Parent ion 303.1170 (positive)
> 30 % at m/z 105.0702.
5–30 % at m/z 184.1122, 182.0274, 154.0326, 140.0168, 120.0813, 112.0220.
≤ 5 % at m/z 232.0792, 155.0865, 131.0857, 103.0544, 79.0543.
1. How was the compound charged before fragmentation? [M+H-H2O]+
2. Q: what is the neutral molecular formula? C16H20N2O3S
3. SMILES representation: N(Cc1cccc(CO)c1)C(=O)CCn1c(C)c(C)sc1=O
4. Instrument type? Bruker timsTOF Pro 2
5. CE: 40 eV
6. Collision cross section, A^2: 159.5
